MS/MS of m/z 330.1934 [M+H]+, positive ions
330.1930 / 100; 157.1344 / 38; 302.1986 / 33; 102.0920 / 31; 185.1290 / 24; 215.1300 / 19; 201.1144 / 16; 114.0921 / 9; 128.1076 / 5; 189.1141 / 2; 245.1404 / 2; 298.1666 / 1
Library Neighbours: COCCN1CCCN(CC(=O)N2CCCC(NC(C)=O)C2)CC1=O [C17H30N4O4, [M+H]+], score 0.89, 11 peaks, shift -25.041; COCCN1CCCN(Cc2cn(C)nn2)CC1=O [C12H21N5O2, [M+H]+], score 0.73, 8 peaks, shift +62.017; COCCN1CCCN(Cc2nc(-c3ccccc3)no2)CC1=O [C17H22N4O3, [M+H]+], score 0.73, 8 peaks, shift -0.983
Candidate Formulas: C17H23N5O2 (+2.9 ppm), C9H27N7O4S (+4.9 ppm), C12H29FN3O4P (-5.6 ppm), C14H29F2NO3S (+7.6 ppm), C22H23N3 (-9.3 ppm); 25 CHNOPSFCl formulas within 10 ppm
Formula: C17H23N5O2
Fragments: 302.1986 C16H24N5O+; 215.1300 C12H15N4+; 201.1144 C11H13N4+; 185.1290 C9H17N2O2+; 157.1344 C8H17N2O+; 128.1076 C7H14NO+; 114.0921 C6H12NO+; 102.0920 C5H12NO+
Rdbe: 9
Smiles: COCCN1CCCN(Cc2ncnn2-c2ccccc2)CC1=O
Instrument: Bruker timsTOF Pro 2
Collision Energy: 20 eV
Ccs: 174.7
